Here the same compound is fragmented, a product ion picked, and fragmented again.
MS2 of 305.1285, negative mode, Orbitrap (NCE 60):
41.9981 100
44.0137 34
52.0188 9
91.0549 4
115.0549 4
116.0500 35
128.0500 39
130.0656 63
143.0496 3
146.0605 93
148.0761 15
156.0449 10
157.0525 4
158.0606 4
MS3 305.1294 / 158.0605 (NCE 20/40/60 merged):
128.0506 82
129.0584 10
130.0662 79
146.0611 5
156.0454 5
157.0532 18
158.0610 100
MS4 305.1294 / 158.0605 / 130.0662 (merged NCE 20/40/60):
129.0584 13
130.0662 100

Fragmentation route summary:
C19H17N2O2-, minus C9H9NO gives C10H8NO-, minus CO gives C9H8N-
What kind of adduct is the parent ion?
[M-H]-
Give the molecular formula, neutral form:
C19H18N2O2
What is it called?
N-[(1R,2S)-2-hydroxy-2,3-dihydro-1H-inden-1-yl]-2-(1H-indol-3-yl)acetamide
Structure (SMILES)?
O=C(Cc1c[nH]c2ccccc12)NC1c2ccccc2CC1O
